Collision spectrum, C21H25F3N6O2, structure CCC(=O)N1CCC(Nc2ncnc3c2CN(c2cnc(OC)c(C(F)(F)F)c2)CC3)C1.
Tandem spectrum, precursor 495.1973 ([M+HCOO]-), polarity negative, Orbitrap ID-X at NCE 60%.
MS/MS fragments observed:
strong (>30%): 72.0451 [C3H6NO-] 160.0876 [C9H10N3-] 172.0876 [C10H10N3-] 176.0199 189.1140 [C10H13N4-] 245.1399 [C13H17N4O-]
medium (5-30%): 120.0563 [C6H6N3-] 158.0719 [C9H8N3-]
